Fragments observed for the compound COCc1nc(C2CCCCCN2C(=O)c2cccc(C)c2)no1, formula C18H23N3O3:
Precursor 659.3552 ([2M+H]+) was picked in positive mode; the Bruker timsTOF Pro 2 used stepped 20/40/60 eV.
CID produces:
[91.0544,6][C7H7+]  [119.0493,100][C8H7O+]  [216.1383,42][C14H18NO+]  [330.1819,65][C18H24N3O3+]
Collision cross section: 259.3
